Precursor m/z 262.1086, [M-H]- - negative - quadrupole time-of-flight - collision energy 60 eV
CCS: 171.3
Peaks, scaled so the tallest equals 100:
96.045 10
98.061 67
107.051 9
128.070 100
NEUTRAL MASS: 263.1158
FORMULA: C14H17NO4
SMILES: O=C(O)c1cccc(CNC(=O)C2CCCOC2)c1
NAME: 3-{[(oxan-3-yl)formamido]methyl}benzoic acid
